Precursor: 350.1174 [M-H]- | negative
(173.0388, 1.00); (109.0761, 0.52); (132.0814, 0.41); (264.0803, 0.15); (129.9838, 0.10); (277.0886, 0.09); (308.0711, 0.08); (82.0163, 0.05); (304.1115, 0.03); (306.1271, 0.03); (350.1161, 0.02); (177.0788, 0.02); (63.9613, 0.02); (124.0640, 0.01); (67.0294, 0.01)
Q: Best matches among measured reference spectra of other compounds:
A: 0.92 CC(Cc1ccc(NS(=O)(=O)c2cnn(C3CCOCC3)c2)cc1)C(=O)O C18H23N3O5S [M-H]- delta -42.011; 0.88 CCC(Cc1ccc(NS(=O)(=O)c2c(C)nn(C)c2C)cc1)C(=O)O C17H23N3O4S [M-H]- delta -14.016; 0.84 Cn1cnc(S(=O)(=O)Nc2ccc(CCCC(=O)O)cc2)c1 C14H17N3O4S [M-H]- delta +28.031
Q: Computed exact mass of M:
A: 351.1253
Q: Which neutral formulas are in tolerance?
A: C16H21N3O4S (-1.7 ppm), C12H24ClF2NO6 (-3.8 ppm), C8H21Cl2F2N9 (-5.2 ppm); 73 CHNOPSFCl formulas within 10 ppm
Q: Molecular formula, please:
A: C16H21N3O4S
Q: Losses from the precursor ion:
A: C3H6 (propene) to 308.0711
Q: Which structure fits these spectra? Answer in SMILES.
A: CC(Cc1ccc(NS(=O)(=O)c2cn(C(C)C)cn2)cc1)C(=O)O
Q: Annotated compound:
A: 2-methyl-3-{4-[1-(propan-2-yl)-1H-imidazole-4-sulfonamido]phenyl}propanoic acid
Q: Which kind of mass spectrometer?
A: Bruker timsTOF Pro 2
Q: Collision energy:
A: 40 eV
Q: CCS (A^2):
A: 193.5
